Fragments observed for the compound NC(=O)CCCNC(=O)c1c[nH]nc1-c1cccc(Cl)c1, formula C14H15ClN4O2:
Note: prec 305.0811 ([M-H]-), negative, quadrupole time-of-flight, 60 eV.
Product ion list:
|| m/z || int || Ion ||
|| 148.007 || 1.00 ||  ||
|| 202.019 || 0.55 || C10H5ClN3- ||
|| 114.034 || 0.49 ||  ||
|| 166.041 || 0.43 || C10H4N3- ||
|| 177.022 || 0.33 || C9H6ClN2- ||
|| 218.010 || 0.31 ||  ||
|| 141.044 || 0.25 ||  ||
|| 90.035 || 0.23 ||  ||
Ion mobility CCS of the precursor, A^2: 172.2
